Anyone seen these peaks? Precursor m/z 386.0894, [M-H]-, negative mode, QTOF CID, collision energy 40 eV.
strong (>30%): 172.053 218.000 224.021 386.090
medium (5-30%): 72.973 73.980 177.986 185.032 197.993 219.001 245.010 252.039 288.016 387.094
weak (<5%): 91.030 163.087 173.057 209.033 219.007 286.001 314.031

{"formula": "C17H17ClF3N3O2", "smiles": "O=c1c(Cl)c(NC2CCC(O)CC2)cnn1-c1cccc(C(F)(F)F)c1"}
